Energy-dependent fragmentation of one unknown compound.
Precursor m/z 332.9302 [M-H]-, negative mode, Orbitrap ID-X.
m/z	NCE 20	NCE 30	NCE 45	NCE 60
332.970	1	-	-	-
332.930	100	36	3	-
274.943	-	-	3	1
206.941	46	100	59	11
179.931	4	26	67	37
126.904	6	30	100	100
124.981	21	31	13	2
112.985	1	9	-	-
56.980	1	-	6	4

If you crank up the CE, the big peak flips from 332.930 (C8H6IN4OS-) to 126.904 (I-).
{"formula": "C8H7IN4OS", "smiles": "Cn1ncc(I)c1C(=O)Nc1nccs1"}
